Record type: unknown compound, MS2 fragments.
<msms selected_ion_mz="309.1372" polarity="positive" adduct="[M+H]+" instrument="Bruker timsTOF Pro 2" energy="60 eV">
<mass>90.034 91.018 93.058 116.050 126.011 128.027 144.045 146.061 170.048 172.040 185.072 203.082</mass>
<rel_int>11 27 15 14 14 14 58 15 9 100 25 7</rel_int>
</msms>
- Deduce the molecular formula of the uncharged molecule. C16H21ClN2O2
- Assigned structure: CC(C)N(C)C(=O)c1ccc(Cl)c(NC(=O)C2CCC2)c1
